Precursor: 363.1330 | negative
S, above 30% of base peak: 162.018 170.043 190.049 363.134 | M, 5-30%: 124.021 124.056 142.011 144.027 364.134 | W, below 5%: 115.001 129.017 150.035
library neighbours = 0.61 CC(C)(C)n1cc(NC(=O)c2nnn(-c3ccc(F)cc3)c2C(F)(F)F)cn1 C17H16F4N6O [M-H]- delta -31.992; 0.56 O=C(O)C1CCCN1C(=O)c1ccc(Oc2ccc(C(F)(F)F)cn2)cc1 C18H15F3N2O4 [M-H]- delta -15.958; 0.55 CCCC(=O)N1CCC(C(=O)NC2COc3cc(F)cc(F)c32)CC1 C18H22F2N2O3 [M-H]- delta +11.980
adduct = [M-H]-
candidate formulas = C19H19F3N2O2 (+1.1 ppm), C14H20ClF3N6 (+3.5 ppm), C14H26ClN4O3P (-7.8 ppm); 94 CHNOPSFCl formulas within 10 ppm
formula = C19H19F3N2O2
fragments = 190.049 C8H7F3NO-, 170.043 C8H6F2NO-, 162.018 C6H3F3NO-
groups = amide; benzene ring; pyridine; trifluoromethyl
smiles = c1cc(=O)n(C(C)C(=O)NC2CCCc3ccccc32)cc1C(F)(F)F
instrument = Bruker timsTOF Pro 2
collision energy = 20/40/60 eV combined
ccs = 182.9
